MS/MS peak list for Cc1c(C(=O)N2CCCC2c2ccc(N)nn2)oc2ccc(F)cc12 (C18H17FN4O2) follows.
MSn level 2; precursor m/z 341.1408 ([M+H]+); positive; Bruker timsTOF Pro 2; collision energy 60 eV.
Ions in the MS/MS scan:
{101.0392, 11%} {104.0500, 9%} [C7H6N+] {121.0454, 11%} [C8H6F+] {131.0610, 17%}
{133.0641, 100%} [C9H9O+] {146.0719, 16%} {148.0875, 26%} {177.0355, 23%} [C10H6FO2+]
CCS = 182.2
